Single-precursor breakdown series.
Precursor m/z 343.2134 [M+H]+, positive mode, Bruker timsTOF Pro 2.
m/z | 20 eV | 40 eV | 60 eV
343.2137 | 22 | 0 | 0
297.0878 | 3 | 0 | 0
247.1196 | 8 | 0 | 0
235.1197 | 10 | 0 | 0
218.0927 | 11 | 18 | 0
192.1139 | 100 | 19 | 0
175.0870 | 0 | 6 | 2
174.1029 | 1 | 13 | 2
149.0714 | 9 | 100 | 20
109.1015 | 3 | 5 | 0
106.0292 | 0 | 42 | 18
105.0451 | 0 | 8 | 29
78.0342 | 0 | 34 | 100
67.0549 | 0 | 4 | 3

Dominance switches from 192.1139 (C10H14N3O+) to 78.0342 (C5H4N+) across the collision energy range.
Question: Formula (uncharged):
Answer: C19H26N4O2
Question: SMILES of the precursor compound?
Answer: O=C(NCCC1=CCCCC1)N1CCN(C(=O)c2ccccn2)CC1
